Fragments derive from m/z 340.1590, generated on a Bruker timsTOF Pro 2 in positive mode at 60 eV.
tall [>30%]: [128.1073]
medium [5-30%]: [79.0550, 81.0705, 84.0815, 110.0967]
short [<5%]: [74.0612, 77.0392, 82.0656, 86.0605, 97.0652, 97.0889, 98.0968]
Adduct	[M+H]+
Formula	C15H19F2N5O2
Smiles	OCC1CCCCN1Cc1nnnn1-c1ccc(OC(F)F)cc1
